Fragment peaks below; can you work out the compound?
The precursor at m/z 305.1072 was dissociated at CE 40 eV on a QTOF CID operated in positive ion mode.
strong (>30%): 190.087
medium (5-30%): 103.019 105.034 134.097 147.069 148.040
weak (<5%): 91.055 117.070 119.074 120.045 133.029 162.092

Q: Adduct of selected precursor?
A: [M+H]+
Q: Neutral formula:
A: C14H16N4O2S
Q: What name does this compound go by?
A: N1-(3-methyl-1,2,4-thiadiazol-5-yl)-N4-(propan-2-yl)benzene-1,4-dicarboxamide
Q: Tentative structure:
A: c1(C(=O)Nc2nc(C)ns2)ccc(C(=O)NC(C)C)cc1
